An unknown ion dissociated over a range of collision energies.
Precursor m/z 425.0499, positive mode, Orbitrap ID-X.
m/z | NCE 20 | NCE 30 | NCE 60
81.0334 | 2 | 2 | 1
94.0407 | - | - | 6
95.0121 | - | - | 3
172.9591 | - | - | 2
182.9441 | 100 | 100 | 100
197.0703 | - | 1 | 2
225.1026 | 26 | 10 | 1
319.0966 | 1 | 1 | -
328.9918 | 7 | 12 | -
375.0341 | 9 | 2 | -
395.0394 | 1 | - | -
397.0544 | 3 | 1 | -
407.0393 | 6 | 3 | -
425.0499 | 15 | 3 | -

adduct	[M+H]+
fragments	328.9918 C15H10BrN2O2+, 225.1026 C14H13N2O+, 182.9441 C7H4BrO+
formula	C21H17BrN2O3
smiles	O=C(Nc1ccc2c(c1)N(C(=O)c1ccco1)CCC2)c1ccccc1Br
